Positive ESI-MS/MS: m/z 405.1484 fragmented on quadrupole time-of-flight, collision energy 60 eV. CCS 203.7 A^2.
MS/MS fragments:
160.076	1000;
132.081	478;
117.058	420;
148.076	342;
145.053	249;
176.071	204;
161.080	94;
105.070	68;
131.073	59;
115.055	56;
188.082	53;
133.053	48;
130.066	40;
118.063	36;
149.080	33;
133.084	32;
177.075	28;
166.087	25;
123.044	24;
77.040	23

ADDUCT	[M+H]+
FORMULA	C20H24N2O5S
RDBE	10
GROUPS	lactam; sulfonamide; benzene ring; morpholine; furan
SMILES	CCc1ccc(C2COCCN2S(=O)(=O)c2ccc3c(c2)C(C)(C)C(=O)N3)o1
